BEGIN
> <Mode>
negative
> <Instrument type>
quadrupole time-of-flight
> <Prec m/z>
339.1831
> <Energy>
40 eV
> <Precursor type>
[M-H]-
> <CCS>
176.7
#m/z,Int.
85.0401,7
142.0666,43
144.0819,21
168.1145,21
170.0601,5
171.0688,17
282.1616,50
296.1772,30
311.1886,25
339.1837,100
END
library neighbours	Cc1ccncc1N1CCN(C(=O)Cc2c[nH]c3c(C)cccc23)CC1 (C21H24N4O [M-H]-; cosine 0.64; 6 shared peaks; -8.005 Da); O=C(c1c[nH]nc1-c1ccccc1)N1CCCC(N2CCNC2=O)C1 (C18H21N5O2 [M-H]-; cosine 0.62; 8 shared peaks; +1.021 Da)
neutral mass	340.1899
candidate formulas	C19H24N4O2 (+1.3 ppm), C15H32O6S (-4.7 ppm), C13H26F2N4O4 (-5.4 ppm), C16H34ClO3P (-8.9 ppm); 38 CHNOPSFCl formulas within 10 ppm
formula	C19H24N4O2
precursor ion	C19H23N4O2-
neutral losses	CO (carbon monoxide) to 311.1886, CHNO (isocyanic acid) to 296.1772
rdbe	10
groups	amide, urea, benzene ring, indole, piperidine
smiles	Cc1ccc2c(CC(=O)N3CCC(N4CCNC4=O)CC3)c[nH]c2c1
